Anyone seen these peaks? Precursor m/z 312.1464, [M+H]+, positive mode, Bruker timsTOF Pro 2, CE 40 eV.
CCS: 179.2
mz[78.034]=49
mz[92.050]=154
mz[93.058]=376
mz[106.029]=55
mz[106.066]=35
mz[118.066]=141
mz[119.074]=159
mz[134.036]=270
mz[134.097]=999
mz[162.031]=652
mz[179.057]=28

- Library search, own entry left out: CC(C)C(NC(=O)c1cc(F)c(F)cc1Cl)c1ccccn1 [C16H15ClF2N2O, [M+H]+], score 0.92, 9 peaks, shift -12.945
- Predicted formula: C16H17N5O2
- Unsaturation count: 11
- What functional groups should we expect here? amide, pyridine
- Inferred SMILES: CCCC(NC(=O)c1ccc2n[nH]c(=O)n2c1)c1ccccn1
